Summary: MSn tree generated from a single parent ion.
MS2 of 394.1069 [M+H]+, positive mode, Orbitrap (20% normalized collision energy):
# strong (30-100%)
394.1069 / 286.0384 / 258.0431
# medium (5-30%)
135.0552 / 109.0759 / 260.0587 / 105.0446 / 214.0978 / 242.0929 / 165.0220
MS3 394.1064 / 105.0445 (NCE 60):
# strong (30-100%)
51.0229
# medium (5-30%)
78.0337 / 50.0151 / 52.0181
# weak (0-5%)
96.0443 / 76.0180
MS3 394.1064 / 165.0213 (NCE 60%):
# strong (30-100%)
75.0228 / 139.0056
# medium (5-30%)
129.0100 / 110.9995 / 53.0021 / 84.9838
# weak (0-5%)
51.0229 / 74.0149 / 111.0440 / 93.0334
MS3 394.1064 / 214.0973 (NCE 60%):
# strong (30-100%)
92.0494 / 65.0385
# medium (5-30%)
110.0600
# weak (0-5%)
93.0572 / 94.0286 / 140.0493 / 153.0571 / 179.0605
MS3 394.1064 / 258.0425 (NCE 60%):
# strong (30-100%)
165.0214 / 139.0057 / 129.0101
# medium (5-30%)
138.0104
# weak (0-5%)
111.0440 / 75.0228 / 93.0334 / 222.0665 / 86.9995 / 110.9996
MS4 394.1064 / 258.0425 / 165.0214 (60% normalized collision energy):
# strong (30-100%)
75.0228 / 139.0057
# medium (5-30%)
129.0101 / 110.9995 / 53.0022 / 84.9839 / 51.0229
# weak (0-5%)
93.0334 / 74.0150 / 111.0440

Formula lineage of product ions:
C20H17ClN5O2+, minus C14H12ClN3O2 gives C6H5N2+
C20H17ClN5O2+, minus C12H11N3O2 gives C8H6ClN2+
C20H17ClN5O2+, minus C8H5ClN2O gives C12H12N3O+
C20H17ClN5O2+, minus C7H8N2O gives C13H9ClN3O+, minus C5H3NO gives C8H6ClN2+
Question: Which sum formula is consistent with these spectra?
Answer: C20H16ClN5O2
Question: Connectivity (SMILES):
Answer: O=C(NCc1cccnc1)c1cccn1Cc1noc(-c2ccc(Cl)cc2)n1
Question: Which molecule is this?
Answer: 1-{[5-(4-CHLOROPHENYL)-1,2,4-OXADIAZOL-3-YL]METHYL}-N-[(PYRIDIN-3-YL)METHYL]-1H-PYRROLE-2-CARBOXAMIDE
